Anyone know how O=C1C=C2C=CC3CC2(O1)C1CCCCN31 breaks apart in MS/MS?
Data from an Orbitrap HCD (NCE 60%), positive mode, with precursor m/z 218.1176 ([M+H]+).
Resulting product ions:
# MZ  I(rel)  annotation
55.054  2  C4H7+
56.050  23  C3H6N+
82.065  3  C5H8N+
84.081  100  C5H10N+
